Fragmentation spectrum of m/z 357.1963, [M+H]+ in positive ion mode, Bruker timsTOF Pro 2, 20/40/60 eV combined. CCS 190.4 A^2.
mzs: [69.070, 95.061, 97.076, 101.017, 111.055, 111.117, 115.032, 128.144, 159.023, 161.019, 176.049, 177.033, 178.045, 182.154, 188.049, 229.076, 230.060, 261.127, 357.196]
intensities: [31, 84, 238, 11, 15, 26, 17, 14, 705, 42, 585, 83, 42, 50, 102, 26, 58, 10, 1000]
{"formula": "C16H28N4O3S", "fragments": "230.060 C8H12N3O3S+, 182.154 C11H20NO+, 97.076 C5H9N2+, 95.061 C5H7N2+, 69.070 C5H9+", "smiles": "Cc1nc(S(=O)(=O)NCCC(=O)NCCC2CCCCC2)cn1C"}
